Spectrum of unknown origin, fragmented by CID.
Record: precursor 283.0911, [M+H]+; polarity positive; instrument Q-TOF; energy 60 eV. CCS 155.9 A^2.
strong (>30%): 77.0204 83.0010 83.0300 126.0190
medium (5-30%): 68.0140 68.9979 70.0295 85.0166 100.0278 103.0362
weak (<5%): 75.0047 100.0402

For [M+H]+ the neutral molecule weighs 283.0911 - 1.0073 = 282.0838.
Accurate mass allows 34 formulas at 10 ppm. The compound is C10H13F3N2O4 (+3.8 ppm, 4 rings plus double bonds).
Reading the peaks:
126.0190 C5H4NO3+, loss of C5H10F3NO
103.0362 C5H5F2+, loss of C5H9FN2O4
85.0166 C3H3NO2+, loss of C7H11F3NO2
83.0300 C2H5F2O+, loss of C8H9FN2O3
70.0295 C3H4NO+, loss of C7H10F3NO3
Substructure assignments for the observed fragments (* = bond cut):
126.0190 *C(=O)c1cc(OC)no1
85.0166 *Oc1cc(*)on1
70.0295 *c1cc(*)on1
The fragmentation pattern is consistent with CCC(NC(=O)c1cc(OC)no1)C(O)C(F)(F)F, formula C10H13F3N2O4.
